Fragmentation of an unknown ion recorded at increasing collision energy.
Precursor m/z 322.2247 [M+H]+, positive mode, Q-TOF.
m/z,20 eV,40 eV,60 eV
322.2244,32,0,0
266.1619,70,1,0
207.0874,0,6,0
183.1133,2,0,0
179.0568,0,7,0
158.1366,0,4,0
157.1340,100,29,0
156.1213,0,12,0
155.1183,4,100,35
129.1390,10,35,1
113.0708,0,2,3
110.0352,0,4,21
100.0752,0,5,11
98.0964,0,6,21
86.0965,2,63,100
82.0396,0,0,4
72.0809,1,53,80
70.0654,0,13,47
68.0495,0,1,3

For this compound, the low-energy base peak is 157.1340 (C8H17N2O+) and the high-energy base peak is 86.0965 (C5H12N+).
fragments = 266.1619 C12H20N5O2+; 157.1340 C8H17N2O+; 155.1183 C8H15N2O+; 129.1390 C7H17N2+; 110.0352 C4H4N3O+; 100.0752 C5H10NO+; 98.0964 C6H12N+; 86.0965 C5H12N+
formula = C16H27N5O2
smiles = CCCN1CCCN(C(=O)Nc2cnn(C(C)(C)C)c2)CC1=O
